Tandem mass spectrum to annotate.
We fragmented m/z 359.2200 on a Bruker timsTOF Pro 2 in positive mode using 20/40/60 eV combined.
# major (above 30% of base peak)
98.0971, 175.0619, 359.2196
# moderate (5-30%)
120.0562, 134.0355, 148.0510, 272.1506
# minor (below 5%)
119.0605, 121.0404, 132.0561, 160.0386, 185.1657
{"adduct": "[M+H]+", "formula": "C18H26N6O2", "groups": "amide, tertiary amine, morpholine, pyrazole", "smiles": "Cn1cc(-c2n[nH]cc2C(=O)N2CCCC(N3CCOCC3)CC2)cn1"}
